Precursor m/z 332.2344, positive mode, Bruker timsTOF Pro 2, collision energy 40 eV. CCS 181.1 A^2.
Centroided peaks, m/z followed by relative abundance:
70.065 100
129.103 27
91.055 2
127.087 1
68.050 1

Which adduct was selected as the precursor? [M+H]+. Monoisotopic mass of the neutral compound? 331.2260. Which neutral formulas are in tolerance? C17H34NO3P (-1.5 ppm), C19H29N3O2 (+3.5 ppm), C12H26FN9O (+8.1 ppm), C16H30F5N (-8.2 ppm); 13 CHNOPSFCl formulas within 10 ppm. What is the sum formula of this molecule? C19H29N3O2. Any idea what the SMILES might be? CNC(=O)C1CCCN1C(=O)NCC(Cc1ccccc1)C(C)C. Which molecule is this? N1-(2-benzyl-3-methylbutyl)-N2-methylpyrrolidine-1,2-dicarboxamide.
